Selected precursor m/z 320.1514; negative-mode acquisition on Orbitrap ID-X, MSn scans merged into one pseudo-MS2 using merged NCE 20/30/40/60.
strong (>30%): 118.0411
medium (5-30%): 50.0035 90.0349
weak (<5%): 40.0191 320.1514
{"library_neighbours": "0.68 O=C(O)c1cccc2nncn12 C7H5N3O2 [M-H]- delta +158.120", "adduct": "[M-H]-", "candidate_formulas": "C18H27NS2 (+0.6 ppm), C18H19N5O (-0.9 ppm), C15H25F2NO2S (+4.0 ppm); 12 CHNOPSFCl formulas within 5 ppm", "formula": "C18H19N5O", "fragments": "118.0411 C6H4N3-, 50.0035 C3N-", "groups": "amide; benzene ring", "smiles": "CCC(=NNC(=O)CCn1nnc2ccccc21)c1ccccc1"}
